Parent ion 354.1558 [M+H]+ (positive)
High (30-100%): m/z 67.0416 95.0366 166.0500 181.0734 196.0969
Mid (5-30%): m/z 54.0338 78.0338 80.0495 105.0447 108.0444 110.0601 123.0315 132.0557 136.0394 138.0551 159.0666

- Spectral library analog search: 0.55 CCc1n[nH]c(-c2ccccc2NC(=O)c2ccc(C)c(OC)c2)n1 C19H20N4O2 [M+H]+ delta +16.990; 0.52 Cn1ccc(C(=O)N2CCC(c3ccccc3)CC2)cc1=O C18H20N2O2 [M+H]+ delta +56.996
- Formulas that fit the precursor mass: C10H20F5N5O3 (-0.3 ppm), C18H19N5O3 (-0.8 ppm), C11H24F4N3O3P (-1.7 ppm), C17H23NO7 (+3.0 ppm), C18H22ClF2N3 (+4.2 ppm); 25 CHNOPSFCl formulas within 5 ppm
- Predicted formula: C18H19N5O3
- Which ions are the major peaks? 159.0666 C8H7N4+, 132.0557 C7H6N3+
- Structural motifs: methoxy; guanidine; benzene ring; imidazole
- SMILES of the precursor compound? COc1cc(OC)c(C2N=C(N)Nc3nc4ccccc4n32)cc1OC
- Which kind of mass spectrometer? Orbitrap ID-X, MSn scans merged into one pseudo-MS2
- CE: NCE 20/30/40/60 merged
